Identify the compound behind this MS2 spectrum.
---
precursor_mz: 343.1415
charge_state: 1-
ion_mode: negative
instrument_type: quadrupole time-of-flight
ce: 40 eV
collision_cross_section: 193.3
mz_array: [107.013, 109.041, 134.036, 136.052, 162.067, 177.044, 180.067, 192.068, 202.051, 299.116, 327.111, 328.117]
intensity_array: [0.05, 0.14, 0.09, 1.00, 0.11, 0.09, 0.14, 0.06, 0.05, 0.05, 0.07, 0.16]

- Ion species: [M-H]-
- Neutral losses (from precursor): CH3 (a methyl radical) to 328.117
- What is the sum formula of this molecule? C17H20N4O4
- Moieties: amide, phenol, methoxy, aniline nitrogen, benzene ring, piperazine, pyrimidine
- SMILES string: COc1ccc(C(=O)N2CCN(c3cc(O)ncn3)CC2)cc1OC
